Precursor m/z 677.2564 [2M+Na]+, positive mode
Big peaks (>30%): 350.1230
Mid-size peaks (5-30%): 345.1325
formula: C16H17N5O3
fragments: 350.1230 C16H17N5NaO3+
rdbe: 11
instrument: Bruker timsTOF Pro 2
collision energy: 20 eV
ccs: 255.7
